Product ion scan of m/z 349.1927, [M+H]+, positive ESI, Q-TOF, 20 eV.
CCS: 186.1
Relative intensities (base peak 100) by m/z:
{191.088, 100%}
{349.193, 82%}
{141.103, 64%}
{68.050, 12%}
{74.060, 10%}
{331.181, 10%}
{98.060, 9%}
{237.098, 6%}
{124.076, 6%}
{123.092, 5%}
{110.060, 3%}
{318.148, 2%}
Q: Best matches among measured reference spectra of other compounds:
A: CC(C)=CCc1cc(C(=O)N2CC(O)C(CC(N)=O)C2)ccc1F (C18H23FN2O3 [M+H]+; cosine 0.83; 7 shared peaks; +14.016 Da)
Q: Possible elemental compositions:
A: C19H25FN2O3 (+1.4 ppm), C17H30FO4P (-3.3 ppm), C9H26F2N8O2S (-3.8 ppm), C15H21FN8O (+9.2 ppm); 40 CHNOPSFCl formulas within 10 ppm
Q: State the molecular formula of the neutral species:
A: C19H25FN2O3
Q: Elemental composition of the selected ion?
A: C19H26FN2O3+
Q: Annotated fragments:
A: 191.088 C12H12FO+; 141.103 C7H13N2O+; 68.050 C4H6N+
Q: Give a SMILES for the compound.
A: CNC(=O)CC1CN(C(=O)c2ccc(F)c(CC=C(C)C)c2)CC1O
